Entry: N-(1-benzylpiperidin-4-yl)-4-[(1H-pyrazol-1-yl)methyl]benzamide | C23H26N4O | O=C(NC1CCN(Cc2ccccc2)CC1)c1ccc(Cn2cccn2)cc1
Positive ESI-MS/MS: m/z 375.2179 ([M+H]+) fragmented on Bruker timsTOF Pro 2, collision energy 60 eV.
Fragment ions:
65.039|0.03 <C5H5+>, 77.039|0.04 <C6H5+>, 79.029|0.04 <C4H3N2+>, 91.055|1.00 <C7H7+>, 105.034|0.10 <C7H5O+>, 130.066|0.03 <C9H8N+>, 157.077|0.12 <C10H9N2+>, 185.071|0.04 <C11H9N2O+>
